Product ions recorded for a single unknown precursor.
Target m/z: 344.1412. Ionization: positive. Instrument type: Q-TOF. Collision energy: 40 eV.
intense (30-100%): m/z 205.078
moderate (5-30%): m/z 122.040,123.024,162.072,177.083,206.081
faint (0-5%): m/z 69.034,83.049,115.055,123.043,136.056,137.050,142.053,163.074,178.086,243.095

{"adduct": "[M+H]+", "formula": "C18H18FN3O3", "smiles": "C#CCOC(C)C(=O)N1CC(C)(c2nnc(-c3ccccc3F)o2)C1"}
